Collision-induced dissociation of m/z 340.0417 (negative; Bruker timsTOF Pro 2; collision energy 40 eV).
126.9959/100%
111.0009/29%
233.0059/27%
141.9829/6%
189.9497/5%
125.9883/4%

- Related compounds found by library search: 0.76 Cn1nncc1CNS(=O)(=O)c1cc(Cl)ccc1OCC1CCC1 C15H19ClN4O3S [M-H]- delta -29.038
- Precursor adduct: [M-H]-
- Which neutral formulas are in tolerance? C15H16ClNO4S (+0.4 ppm), C8H15F4N3O3S2 (-0.4 ppm), C8H13ClFN7O3S (+4.9 ppm), C16H11N3O4S (+5.7 ppm), C12H20ClNO4S2 (-9.5 ppm); 103 CHNOPSFCl formulas within 10 ppm
- Provide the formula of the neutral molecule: C15H16ClNO4S
- Product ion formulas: 189.9497 C6H3ClO3S-; 126.9959 C6H4ClO-; 111.0009 C6H4Cl-
- Neutral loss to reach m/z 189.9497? C9H12NO
- Determine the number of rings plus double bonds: 8
- Output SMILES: c1(O)ccccc1NS(=O)(=O)c1ccc(Cl)c(OCCC)c1
